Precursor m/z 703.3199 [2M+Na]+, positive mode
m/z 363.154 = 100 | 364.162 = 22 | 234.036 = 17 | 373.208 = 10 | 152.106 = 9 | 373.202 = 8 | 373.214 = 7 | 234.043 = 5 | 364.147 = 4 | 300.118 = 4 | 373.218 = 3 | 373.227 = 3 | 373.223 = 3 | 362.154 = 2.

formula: C17H20N6O2
fragments: 363.154 C17H20N6NaO2+
groups: alcohol; nitrile; urea; pyridine; pyrazole
smiles: N#Cc1cccnc1-n1cc(NC(=O)N(CCCO)C2CCC2)cn1
instrument: Bruker timsTOF Pro 2
collision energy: 40 eV
ccs: 254.0
